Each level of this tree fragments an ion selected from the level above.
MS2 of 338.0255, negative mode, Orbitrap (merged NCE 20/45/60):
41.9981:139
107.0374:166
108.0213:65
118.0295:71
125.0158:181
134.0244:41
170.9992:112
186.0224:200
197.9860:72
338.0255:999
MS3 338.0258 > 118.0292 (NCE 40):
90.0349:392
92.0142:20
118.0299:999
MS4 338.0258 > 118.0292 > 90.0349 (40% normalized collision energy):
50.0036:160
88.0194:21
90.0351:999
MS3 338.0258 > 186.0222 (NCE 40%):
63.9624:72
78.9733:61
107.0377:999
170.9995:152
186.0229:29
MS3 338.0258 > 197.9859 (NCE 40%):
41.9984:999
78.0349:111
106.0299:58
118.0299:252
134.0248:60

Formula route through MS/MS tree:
C15H13ClNO4S- -(C8H5ClO)-> C7H8NO3S-
C15H13ClNO4S- -(C8H9Cl)-> C7H4NO4S-
Which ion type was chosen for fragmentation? [M-H]-
So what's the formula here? C15H14ClNO4S
Compound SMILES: COc1ccc(S(=O)(=O)NC(=O)Cc2ccc(Cl)cc2)cc1
